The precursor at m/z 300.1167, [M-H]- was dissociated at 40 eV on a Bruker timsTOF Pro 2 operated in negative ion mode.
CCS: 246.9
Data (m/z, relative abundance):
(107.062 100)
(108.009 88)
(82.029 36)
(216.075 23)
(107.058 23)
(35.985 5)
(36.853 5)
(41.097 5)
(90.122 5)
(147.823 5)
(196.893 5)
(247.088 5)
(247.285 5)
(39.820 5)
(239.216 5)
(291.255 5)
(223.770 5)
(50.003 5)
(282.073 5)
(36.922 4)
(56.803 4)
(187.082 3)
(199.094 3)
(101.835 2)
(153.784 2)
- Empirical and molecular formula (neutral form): C13H17F2N3O3
- SMILES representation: CC1Cc2c(C(=O)N3CCOC(F)(F)C3)n[nH]c2C(C)O1
